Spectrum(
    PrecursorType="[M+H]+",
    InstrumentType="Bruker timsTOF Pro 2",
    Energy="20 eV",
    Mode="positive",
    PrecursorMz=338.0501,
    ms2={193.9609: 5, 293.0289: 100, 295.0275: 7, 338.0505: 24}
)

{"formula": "C14H16BrN3O2", "smiles": "CC1OCCN(Cc2ccc(C#N)cc2Br)C1C(N)=O"}
